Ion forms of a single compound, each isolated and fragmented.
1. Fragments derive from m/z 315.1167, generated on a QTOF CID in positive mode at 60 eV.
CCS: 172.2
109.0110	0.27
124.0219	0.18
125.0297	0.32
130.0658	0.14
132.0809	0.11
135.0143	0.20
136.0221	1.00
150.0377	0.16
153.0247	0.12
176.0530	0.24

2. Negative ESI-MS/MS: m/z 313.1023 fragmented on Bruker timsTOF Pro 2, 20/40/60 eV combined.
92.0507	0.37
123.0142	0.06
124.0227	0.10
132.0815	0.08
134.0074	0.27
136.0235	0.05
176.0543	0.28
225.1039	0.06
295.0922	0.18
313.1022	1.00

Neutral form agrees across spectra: 314.1094 from 315.1167 as [M+H]+; 314.1096 from 313.1023 as [M-H]-.
Question: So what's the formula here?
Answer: C17H18N2O2S
Question: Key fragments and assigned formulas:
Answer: from the [M+H]+ precursor, 176.0530 C10H10NS+, 136.0221 C7H6NS+, 135.0143 C7H5NS+, 125.0297 C6H7NS+, 109.0110 C6H5S+
Question: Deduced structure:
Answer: O=C(CN1CCCS(=O)c2ccccc21)Nc1ccccc1
